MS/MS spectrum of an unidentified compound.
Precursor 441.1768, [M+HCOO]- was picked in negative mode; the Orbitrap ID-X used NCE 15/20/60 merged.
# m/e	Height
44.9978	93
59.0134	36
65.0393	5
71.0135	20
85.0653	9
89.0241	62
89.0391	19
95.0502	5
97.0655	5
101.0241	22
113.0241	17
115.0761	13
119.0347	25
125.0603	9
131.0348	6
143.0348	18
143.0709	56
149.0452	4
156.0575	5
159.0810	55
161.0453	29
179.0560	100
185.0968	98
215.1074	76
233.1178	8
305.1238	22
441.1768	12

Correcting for [M+HCOO]-, the parent compound comes out at 441.1768 - 44.9982 = 396.1786 Da.
Filtering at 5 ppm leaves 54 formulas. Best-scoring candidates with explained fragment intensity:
C15H25N8O3P -0.3 ppm, 100%
C20H28O8 +0.5 ppm, 100%
C21H32O3S2 -1.7 ppm, 100%
C21H24N4O4 -2.9 ppm, 100%
C17H20N10O2 +3.9 ppm, 100%
Parsimony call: C20H28O8 (+0.5 ppm, RDBE 7) beats C21H32O3S2, which covers the fragments equally but needs more heteroatom kinds.
Peak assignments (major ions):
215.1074 C14H15O2-, loss of C7H14O8
185.0968 C13H13O-, loss of C8H16O9
179.0560 C6H11O6-, loss of C15H18O4
159.0810 C11H11O-, loss of C10H18O9
143.0709 C7H11O3-, loss of C14H18O7
89.0241 C3H5O3-, loss of C18H24O7
44.9978 CHO2-, loss of C20H28O8
Fragment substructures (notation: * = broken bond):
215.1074 *C(C=CCCCO)C(O)C#CC#CC=CC
185.0968 *CCC=CC(*)C(O)C#CC#CC=CC
179.0560 *OC1OC(CO)C(O)C(O)C1O
159.0810 *C=CC(*)C(O)C#CC#CC=CC
The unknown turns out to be Lobetyolin; its formula is C20H28O8 and its SMILES is CC=CC#CC#CC(O)C(C=CCCCO)OC1OC(CO)C(O)C(O)C1O.
Any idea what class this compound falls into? Fatty Acyls
Reported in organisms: Platycodon grandiflorus, Codonopsis pilosula and 10 more
